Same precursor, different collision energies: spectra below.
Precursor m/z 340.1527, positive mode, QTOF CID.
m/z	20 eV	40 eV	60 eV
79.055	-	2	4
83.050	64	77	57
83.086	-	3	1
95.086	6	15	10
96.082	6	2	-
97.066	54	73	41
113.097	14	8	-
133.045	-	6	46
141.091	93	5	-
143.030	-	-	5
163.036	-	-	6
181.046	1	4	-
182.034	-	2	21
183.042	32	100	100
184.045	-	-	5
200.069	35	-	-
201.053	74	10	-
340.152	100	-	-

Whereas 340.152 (C18H21F3NO2+) is the most intense fragment under gentle conditions, 183.042 (C10H6F3+) prevails under harsh ones.
{"adduct": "[M+H]+", "fragments": "200.069 C10H9F3N+, 183.042 C10H6F3+, 182.034 C10H5F3+, 141.091 C8H13O2+, 133.045 C9H6F+, 113.097 C7H13O+, 97.066 C6H9O+, 95.086 C7H11+", "formula": "C18H20F3NO2", "smiles": "CC(C(=O)NCC#Cc1ccc(C(F)(F)F)cc1)C1CCOCC1"}
